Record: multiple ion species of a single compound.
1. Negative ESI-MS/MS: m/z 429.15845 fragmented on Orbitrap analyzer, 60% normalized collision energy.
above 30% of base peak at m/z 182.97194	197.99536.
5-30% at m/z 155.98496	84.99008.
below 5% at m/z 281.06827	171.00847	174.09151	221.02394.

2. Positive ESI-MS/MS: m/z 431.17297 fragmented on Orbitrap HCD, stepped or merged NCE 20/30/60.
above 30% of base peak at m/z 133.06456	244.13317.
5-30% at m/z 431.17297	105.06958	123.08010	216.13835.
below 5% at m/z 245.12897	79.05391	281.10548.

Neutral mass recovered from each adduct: 430.1657 from 429.15845 as [M-H]-, 430.1657 from 431.17297 as [M+H]+.
1. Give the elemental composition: C23H27ClN2O4
2. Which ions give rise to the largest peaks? from the [M-H]- precursor, 197.99536 C8H5ClNO3-
3. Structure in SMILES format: COc1cc(OC)c(NC(=O)C2CCCN(C(=O)c3cc(C)cc(C)c3)C2)cc1Cl
4. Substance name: N-(5-chloro-2,4-dimethoxyphenyl)-1-(3,5-dimethylbenzoyl)piperidine-3-carboxamide
